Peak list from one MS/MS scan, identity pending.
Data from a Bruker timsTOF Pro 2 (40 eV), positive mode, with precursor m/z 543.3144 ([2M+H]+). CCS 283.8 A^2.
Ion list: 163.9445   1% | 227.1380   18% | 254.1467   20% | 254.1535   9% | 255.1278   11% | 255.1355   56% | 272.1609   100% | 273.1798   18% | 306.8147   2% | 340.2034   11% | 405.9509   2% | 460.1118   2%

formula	C12H21N3O4
groups	carboxylic acid; amide; urea; piperidine
smiles	CC(C)N(CC(=O)O)C(=O)C1CCCN(C(N)=O)C1
